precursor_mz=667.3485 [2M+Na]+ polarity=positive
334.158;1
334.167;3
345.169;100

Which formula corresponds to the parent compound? C19H22N4O. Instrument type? Bruker timsTOF Pro 2. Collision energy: 40 eV. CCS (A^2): 264.9.
